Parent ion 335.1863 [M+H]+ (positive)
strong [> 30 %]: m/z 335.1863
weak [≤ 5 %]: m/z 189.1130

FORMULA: C20H22N4O
SMILES: Cc1ccccc1CCC(=O)NCc1cncc(-c2ccnn2C)c1
INSTRUMENT: Orbitrap ID-X
COLLISION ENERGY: NCE 20%
